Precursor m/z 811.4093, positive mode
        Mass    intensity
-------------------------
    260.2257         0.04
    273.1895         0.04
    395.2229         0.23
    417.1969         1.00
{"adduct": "[2M+Na]+", "neutral_mass": "394.2117", "formula": "C21H26N6O2", "instrument": "Bruker timsTOF Pro 2", "collision_energy": "20 eV", "ccs": "280.1"}
